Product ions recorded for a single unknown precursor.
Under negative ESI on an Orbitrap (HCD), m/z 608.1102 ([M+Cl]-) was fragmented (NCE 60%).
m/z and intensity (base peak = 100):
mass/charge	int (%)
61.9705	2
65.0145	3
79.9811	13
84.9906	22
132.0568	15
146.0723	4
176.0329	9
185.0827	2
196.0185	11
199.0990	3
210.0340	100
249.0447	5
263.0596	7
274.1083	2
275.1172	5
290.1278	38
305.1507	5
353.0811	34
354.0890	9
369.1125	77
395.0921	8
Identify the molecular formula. C25H22F3N7O4S. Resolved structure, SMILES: c1cc(NC(=O)Nc2ccc(N(C)c3ccnc(Nc4cccc(S(N)(=O)=O)c4)n3)cc2)ccc1OC(F)(F)F.
